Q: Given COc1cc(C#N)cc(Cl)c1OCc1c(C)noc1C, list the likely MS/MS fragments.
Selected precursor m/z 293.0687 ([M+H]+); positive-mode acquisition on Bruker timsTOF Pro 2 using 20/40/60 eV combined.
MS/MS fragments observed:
293.0692:22.9
110.0603:75.2
96.0446:8.1
94.0652:9.5
83.0365:5.9
82.0652:100.0
80.0492:2.3
70.0415:3.0
68.0496:25.7
67.0415:3.6
CCS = 169.1
